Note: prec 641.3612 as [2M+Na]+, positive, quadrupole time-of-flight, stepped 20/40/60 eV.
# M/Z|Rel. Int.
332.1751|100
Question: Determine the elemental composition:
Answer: C16H24FN3O2
